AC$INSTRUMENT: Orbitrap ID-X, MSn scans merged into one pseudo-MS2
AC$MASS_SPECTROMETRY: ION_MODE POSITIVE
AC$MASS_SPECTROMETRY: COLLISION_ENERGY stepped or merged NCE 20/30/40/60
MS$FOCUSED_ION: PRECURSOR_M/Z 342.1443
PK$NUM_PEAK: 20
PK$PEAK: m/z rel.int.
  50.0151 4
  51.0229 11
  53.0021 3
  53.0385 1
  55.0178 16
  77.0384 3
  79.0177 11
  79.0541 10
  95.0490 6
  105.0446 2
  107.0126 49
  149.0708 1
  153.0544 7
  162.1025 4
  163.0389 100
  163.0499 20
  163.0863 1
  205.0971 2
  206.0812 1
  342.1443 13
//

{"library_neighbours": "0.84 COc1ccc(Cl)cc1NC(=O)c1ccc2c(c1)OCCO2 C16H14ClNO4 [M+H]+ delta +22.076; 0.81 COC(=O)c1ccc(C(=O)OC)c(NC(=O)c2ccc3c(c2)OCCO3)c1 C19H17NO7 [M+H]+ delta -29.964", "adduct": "[M+H]+", "candidate_formulas": "C13H20ClN7O2 (+0.9 ppm), C18H19N3O4 (-1.6 ppm), C11H24FN5O2S2 (+4.3 ppm), C8H20ClF4N7O (+4.8 ppm), C12H24ClN3O6 (+4.9 ppm); 28 CHNOPSFCl formulas within 5 ppm", "formula": "C18H19N3O4", "smiles": "N(CCNC(=O)c1ccc2c(c1)OCCO2)C(=O)c1ccc(C)nc1"}
